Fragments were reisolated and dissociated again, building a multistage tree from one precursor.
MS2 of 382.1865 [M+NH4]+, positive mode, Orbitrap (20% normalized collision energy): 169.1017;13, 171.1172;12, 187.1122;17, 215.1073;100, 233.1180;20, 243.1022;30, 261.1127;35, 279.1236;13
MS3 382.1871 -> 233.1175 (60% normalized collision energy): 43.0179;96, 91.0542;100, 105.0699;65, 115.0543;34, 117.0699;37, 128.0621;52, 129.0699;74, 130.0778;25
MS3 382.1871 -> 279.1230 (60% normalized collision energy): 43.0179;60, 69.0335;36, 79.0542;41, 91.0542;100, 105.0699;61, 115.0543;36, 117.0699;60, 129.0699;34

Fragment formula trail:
C19H28NO7+ -(C5H11NO4)-> C14H17O3+
C19H28NO7+ -(C4H9NO2)-> C15H19O5+
Q: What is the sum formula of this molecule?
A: C19H24O7
Q: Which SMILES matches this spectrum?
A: C=C(C)C(=O)OC1CC(C)(O)C(=O)CC(O)C(C)=CC2OC(=O)C(=C)C21
